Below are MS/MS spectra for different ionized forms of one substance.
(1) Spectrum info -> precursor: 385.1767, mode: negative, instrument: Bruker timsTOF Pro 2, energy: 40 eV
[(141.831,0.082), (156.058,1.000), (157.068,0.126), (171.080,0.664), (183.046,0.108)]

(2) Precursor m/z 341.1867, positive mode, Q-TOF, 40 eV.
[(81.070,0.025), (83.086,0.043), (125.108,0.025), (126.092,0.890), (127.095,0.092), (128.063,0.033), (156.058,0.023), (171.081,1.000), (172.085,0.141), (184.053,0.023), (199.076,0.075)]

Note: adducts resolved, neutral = 340.1785 from 385.1767 as [M+HCOO]-, 340.1794 from 341.1867 as [M+H]+.
Q: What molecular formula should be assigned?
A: C20H24N2O3
Q: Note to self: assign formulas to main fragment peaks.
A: from the [M+H]+ precursor, 199.076 C13H11O2+, 171.081 C12H11O+, 128.063 C10H8+, 126.092 C7H12NO+, 83.086 C6H11+
Q: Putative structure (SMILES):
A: COc1ccc2cccc(CC(=O)NC3CCCC(C(N)=O)C3)c2c1
